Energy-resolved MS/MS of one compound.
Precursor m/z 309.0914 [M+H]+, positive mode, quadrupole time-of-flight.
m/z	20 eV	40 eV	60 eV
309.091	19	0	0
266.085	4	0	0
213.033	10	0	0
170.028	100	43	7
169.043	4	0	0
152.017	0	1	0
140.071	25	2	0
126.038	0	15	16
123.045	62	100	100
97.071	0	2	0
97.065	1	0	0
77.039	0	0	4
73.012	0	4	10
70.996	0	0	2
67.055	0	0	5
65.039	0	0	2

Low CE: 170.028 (C7H8NO2S+) most intense. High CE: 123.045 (C7H7O2+) most intense.
{"fragments": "170.028 C7H8NO2S+, 140.071 C7H10NO2+, 126.038 C6H8NS+, 123.045 C7H7O2+", "formula": "C14H16N2O4S", "smiles": "Cc1cc(C)c(C(=O)NC(C)c2nc(C)c(C(=O)O)s2)o1", "name": "2-{1-[(3,5-dimethylfuran-2-yl)formamido]ethyl}-4-methyl-1,3-thiazole-5-carboxylic acid"}
